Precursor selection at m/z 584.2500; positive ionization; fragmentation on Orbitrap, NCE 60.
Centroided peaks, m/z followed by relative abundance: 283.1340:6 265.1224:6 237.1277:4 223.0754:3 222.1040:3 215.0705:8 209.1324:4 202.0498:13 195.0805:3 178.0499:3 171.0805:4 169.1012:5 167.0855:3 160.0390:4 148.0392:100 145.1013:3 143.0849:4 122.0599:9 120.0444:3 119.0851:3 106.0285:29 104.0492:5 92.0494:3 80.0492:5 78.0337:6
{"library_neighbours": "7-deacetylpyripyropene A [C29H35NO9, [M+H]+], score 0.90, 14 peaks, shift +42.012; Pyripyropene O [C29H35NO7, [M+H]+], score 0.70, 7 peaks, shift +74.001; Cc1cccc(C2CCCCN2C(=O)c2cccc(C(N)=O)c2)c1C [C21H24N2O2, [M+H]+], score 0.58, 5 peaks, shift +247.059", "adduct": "[M+H]+", "formula": "C31H37NO10", "fragments": "202.0498 C11H8NO3+, 160.0390 C9H6NO2+, 119.0851 C9H11+, 80.0492 C5H6N+, 78.0337 C5H4N+", "class": "Lipids and lipid-like molecules > Steroids and steroid derivatives > Hydroxysteroids", "smiles": "CC(=O)OCC1(C)C(OC(C)=O)CCC2(C)C1CC(OC(C)=O)C1(C)Oc3cc(-c4cccnc4)oc(=O)c3C(O)C21", "name": "Pyripyropene A"}
